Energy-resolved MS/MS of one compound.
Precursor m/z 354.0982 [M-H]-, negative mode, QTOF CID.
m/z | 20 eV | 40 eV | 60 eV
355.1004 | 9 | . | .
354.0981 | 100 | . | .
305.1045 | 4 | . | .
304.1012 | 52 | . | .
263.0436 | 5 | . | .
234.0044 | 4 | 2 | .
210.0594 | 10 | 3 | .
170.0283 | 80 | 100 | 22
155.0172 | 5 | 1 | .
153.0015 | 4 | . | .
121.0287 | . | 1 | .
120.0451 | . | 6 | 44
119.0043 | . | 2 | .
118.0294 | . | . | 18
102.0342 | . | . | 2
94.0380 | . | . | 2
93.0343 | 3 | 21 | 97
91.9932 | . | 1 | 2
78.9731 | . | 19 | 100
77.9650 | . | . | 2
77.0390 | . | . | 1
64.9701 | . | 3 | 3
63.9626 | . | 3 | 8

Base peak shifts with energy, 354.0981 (C17H18F2NO3S-) first, then 78.9731 (HNO2S-) at the top of the ramp.
- Determine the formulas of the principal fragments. 304.1012 C16H18NO3S-, 170.0283 C7H8NO2S-, 93.0343 C6H5O-, 78.9731 HNO2S-
- Best-fit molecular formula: C17H19F2NO3S
- Structure, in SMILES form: CCC(NS(=O)(=O)Cc1ccccc1)c1ccccc1OC(F)F
- Exam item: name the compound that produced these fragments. N-{1-[2-(difluoromethoxy)phenyl]propyl}-1-phenylmethanesulfonamide
